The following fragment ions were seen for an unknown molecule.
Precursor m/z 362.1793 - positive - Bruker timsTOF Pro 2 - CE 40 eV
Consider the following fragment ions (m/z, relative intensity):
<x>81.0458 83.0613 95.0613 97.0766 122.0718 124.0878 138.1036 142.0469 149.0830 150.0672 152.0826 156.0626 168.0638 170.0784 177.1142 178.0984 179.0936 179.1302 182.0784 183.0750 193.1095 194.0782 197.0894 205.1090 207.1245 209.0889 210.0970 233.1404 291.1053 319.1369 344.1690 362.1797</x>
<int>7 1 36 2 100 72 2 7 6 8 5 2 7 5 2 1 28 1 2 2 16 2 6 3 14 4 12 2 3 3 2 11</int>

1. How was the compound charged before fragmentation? [M+H]+
2. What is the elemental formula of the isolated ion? C18H22F2N5O+
3. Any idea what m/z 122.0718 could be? C6H8N3+
4. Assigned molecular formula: C18H21F2N5O
5. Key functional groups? amide, aniline nitrogen, benzene ring, pyrimidine, aryl fluoride
6. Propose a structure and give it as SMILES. CNc1nc(C)cc(C(=O)N2CCCN(c3ccc(F)c(F)c3)CC2)n1
